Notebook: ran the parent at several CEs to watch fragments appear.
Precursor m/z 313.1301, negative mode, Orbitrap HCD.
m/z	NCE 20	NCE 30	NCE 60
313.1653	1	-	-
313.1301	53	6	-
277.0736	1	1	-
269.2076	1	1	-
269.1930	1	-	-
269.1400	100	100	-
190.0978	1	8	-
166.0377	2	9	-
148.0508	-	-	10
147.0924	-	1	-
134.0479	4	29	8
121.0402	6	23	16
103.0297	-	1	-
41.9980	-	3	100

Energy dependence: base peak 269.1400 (C15H17N4O-) at low CE -> 41.9980 (CNO-) at high CE.
adduct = [M-H]-
formula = C16H18N4O3
smiles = Cn1cc(C2CC(C(=O)O)CN(C(=O)c3ccncc3)C2)cn1
